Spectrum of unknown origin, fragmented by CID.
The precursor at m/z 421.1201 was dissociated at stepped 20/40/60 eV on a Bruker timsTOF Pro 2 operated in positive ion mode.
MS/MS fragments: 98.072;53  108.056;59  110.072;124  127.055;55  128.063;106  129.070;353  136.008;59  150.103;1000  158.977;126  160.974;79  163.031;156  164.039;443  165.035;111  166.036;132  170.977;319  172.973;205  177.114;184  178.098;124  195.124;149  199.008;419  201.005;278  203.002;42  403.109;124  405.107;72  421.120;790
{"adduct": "[M+H]+", "formula": "C20H22Cl2N4O2", "name": "1-(3,4-dichlorophenyl)-N-[1-(1-methyl-1H-pyrazol-3-yl)-2-oxopiperidin-3-yl]cyclobutane-1-carboxamide", "smiles": "Cn1ccc(N2CCCC(NC(=O)C3(c4ccc(Cl)c(Cl)c4)CCC3)C2=O)n1"}
